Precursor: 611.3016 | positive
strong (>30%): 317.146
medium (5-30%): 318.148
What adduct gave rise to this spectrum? [2M+Na]+
Neutral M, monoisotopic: 294.1555
Predicted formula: C13H21F3N2O2
Instrument: Bruker timsTOF Pro 2
CE: 40 eV
Collision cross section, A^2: 236.5
